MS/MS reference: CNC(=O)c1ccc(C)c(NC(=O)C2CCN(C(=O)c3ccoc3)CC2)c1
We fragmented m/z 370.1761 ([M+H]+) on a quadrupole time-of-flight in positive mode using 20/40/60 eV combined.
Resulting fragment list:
|| m/z || INTENSITY || Annotation ||
|| 95.013 || 100 || C5H3O2+ ||
|| 339.134 || 50 || C19H19N2O4+ ||
|| 370.177 || 42 || C20H24N3O4+ ||
|| 165.103 || 23 || C9H13N2O+ ||
|| 178.087 || 20 || C10H12NO2+ ||
|| 206.082 || 16 || C11H12NO3+ ||
|| 258.161 || 13 || C15H20N3O+ ||
|| 108.082 || 7 || C7H10N+ ||
|| 215.118 || 4 || C13H15N2O+ ||
|| 228.066 || 4 ||  ||
|| 176.071 || 3 || C10H10NO2+ ||
|| 124.040 || 3 || C6H6NO2+ ||
|| 94.066 || 3 || C6H8N+ ||
|| 134.061 || 3 || C8H8NO+ ||
|| 352.167 || 2 || C20H22N3O3+ ||
|| 321.123 || 2 || C19H17N2O3+ ||
Ion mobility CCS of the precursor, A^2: 179.4
